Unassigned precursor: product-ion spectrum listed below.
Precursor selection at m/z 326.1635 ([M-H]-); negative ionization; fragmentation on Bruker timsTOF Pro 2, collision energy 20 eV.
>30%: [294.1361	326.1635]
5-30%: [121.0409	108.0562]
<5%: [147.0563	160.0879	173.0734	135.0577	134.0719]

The [M-H]- assignment implies a neutral mass of 326.1635 + 1.0073 = 327.1708 Da.
Candidates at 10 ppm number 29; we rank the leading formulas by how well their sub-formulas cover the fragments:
C14H22FN5O3 +0.3 ppm, 100%
C15H26N3O3P -1.2 ppm, 100%
C16H26ClN3O2 -1.8 ppm, 100%
C17H21N5O2 +3.8 ppm, 100%
C14H25N5O2S -6.5 ppm, 100%
Result: C17H21N5O2 (+3.8 ppm, RDBE 10). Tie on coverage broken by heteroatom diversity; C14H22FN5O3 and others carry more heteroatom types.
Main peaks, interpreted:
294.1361 C16H16N5O-, loss of methanol (CH4O)
147.0563 C8H7N2O-, loss of C9H13N3O
121.0409 C6H5N2O-, loss of C11H15N3O
108.0562 C5H6N3-, loss of C12H14N2O2
Likely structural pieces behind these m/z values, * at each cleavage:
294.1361 *C1CC(CNC(=O)c2cccnc2)N(c2cc(C)ncn2)C1
147.0563 *C(*)CNC(=O)c1cccnc1
121.0409 *NC(=O)c1cccnc1
108.0562 *N(*)c1cc(C)ncn1
The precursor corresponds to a C17H21N5O2 species with structure N(CC1CC(OC)CN1c1cc(C)ncn1)C(=O)c1cccnc1.
